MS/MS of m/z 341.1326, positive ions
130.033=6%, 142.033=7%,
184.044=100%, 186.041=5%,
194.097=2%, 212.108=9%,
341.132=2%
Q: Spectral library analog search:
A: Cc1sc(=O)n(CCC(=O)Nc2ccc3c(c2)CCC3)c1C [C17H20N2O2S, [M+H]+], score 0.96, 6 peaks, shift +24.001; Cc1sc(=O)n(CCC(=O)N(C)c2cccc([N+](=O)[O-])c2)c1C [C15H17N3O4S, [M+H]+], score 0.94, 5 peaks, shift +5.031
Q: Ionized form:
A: [M+H]+
Q: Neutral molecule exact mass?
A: 340.1245
Q: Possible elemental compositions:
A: C10H22FN6O2PS (+2.0 ppm), C19H20N2O2S (+2.3 ppm), C12H21FN2O8 (-8.4 ppm), C12H25N2O5PS (+9.2 ppm); 70 CHNOPSFCl formulas within 10 ppm
Q: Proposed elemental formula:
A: C19H20N2O2S
Q: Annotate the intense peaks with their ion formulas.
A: 212.108 C14H14NO+; 184.044 C8H10NO2S+; 142.033 C6H8NOS+
Q: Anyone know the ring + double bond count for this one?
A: 11
Q: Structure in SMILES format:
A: Cc1ccc2ccccc2c1NC(=O)CCn1c(C)c(C)sc1=O
Q: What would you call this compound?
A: 3-(4,5-dimethyl-2-oxo-2,3-dihydro-1,3-thiazol-3-yl)-N-(2-methylnaphthalen-1-yl)propanamide
Q: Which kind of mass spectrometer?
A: Bruker timsTOF Pro 2
Q: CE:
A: 20 eV
Q: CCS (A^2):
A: 178.5
